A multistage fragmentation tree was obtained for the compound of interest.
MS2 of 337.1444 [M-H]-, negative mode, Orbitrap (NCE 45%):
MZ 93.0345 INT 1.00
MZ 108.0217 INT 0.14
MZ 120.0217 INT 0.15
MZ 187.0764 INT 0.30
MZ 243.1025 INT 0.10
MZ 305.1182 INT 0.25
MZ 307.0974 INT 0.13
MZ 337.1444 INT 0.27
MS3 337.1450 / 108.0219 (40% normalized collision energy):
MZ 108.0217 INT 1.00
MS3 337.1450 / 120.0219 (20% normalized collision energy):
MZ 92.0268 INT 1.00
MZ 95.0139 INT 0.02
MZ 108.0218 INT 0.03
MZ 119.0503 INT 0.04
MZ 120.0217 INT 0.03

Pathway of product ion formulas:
C21H21O4-, minus C14H17O2 gives C7H4O2-
formula	C21H22O4
name	Licochalcone E
smiles	C=C(C)C(C)c1cc(C=CC(=O)c2ccc(O)cc2)c(OC)cc1O
reported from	Glycyrrhiza inflata, Glycyrrhiza glabra
